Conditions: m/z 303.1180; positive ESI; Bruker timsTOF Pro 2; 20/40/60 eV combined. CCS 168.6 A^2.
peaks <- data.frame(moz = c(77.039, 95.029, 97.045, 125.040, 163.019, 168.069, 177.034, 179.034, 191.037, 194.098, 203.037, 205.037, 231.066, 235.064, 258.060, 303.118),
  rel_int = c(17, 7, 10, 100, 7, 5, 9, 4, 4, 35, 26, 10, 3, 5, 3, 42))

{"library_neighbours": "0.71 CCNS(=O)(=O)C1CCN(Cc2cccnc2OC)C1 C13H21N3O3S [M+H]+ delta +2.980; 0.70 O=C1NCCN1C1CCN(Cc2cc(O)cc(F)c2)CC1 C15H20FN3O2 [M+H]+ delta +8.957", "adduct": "[M+H]+", "neutral_mass": "302.1100", "formula": "C13H19FN2O3S", "fragments": "194.098 C11H13FNO+; 125.040 C7H6FO+; 77.039 C6H5+", "smiles": "CCNS(=O)(=O)C1CCN(Cc2cc(O)cc(F)c2)C1"}
